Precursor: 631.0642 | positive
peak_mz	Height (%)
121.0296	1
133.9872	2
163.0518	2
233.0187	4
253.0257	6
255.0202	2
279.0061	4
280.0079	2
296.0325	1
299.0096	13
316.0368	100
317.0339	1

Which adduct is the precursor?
[2M+H]+
Best-fit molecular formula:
C12H8F3N3O2S
Precursor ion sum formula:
C24H17F6N6O4S2+
Can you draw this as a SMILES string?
NC(=O)c1ccc(NC(=O)c2scnc2C(F)(F)F)cc1
Instrument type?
Bruker timsTOF Pro 2
Collision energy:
stepped 20/40/60 eV
Collision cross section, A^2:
234.8
